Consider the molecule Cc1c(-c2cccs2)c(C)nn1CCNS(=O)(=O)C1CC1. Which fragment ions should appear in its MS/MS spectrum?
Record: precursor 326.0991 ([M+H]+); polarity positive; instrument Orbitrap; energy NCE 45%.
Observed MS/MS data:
179.064:100[C9H11N2S+] 148.042:67[C5H10NO2S+] 191.064:37[C10H11N2S+] 159.091:26 326.100:18[C14H20N3O2S2+] 41.038:16[C3H5+] 178.055:13[C9H10N2S+] 84.080:9 44.049:8[C2H6N+] 219.083:7 166.032:7 205.079:6[C11H13N2S+] 150.036:6
